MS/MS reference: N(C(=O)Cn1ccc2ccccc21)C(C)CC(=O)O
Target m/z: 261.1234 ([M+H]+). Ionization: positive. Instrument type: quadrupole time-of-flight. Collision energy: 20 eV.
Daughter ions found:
>30%	130.0657 [C9H8N+]; 201.1029 [C12H13N2O+]
5-30%	69.0337 [C4H5O+]; 158.0599 [C10H8NO+]; 173.1073 [C11H13N2+]; 175.0877 [C10H11N2O+]; 243.1133 [C14H15N2O2+]; 261.1237 [C14H17N2O3+]
